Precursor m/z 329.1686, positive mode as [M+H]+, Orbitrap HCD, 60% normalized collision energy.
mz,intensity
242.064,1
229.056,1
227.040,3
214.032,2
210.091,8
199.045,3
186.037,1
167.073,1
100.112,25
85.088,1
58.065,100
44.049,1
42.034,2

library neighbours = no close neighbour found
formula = C19H24N2OS
precursor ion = C19H25N2OS+
diagnostic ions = 58.065 = dimethyliminium
class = Organoheterocyclic compounds > Benzothiazines > Phenothiazines
smiles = COc1ccc2c(c1)N(CC(C)CN(C)C)c1ccccc1S2
name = Levomepromazine
